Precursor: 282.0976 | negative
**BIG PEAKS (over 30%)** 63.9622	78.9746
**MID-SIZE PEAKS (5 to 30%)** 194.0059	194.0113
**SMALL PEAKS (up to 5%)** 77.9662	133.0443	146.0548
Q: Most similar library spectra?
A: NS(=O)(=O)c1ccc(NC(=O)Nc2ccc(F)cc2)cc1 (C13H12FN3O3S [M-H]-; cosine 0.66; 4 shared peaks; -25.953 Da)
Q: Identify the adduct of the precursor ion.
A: [M-H]-
Q: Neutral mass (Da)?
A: 283.1042
Q: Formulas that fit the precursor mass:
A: C8H18ClN5O4 (+0.5 ppm), C14H18FNO2S (+2.3 ppm), C13H17NO6 (-2.5 ppm), C14H21NOS2 (-5.6 ppm), C9H13N7O4 (+7.0 ppm); 19 CHNOPSFCl formulas within 10 ppm
Q: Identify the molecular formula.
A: C14H18FNO2S
Q: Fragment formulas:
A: 78.9746 HNO2S-, 63.9622 O2S-
Q: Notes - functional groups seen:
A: sulfonamide; benzene ring; aryl fluoride
Q: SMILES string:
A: CC1(CS(=O)(=O)NC2CCc3cc(F)ccc32)CC1
Q: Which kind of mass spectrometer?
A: Bruker timsTOF Pro 2
Q: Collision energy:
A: 60 eV
Q: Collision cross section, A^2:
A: 164.3
